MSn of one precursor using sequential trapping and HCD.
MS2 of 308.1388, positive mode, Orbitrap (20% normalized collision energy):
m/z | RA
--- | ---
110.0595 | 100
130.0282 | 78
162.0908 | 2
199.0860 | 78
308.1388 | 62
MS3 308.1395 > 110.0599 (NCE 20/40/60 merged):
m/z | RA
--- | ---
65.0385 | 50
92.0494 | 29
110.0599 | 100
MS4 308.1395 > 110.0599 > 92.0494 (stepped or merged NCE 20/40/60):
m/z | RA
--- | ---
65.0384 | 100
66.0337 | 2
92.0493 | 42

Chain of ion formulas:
C18H18N3O2+ -(C12H10N2O)-> C6H8NO+ -(H2O)-> C6H6N+
Q: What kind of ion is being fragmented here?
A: [M+H]+
Q: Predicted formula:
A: C18H17N3O2
Q: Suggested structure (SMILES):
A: c1cc(C#N)ccc1C(=O)N1CCC(Oc2cccc(C)n2)C1
